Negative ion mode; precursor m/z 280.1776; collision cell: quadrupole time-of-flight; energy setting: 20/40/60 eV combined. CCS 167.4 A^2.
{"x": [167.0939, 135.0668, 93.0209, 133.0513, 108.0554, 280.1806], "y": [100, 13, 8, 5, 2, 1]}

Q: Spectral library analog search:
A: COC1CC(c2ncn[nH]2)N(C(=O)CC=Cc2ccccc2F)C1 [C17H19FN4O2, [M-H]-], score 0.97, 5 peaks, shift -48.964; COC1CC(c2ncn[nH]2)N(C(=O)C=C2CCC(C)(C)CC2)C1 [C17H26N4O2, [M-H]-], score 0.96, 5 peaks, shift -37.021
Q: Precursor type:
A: [M-H]-
Q: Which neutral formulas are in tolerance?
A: C13H23N5O2 (-1.1 ppm), C12H27NO6 (+3.7 ppm), C10H24FN5O3 (-5.1 ppm), C11H28N3O3P (-6.9 ppm); 8 CHNOPSFCl formulas within 10 ppm
Q: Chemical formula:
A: C13H23N5O2
Q: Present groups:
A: amide, methoxy, tertiary amine, pyrrolidine
Q: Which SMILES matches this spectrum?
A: CCN(C)C(=O)CCN1CC(OC)CC1c1ncn[nH]1
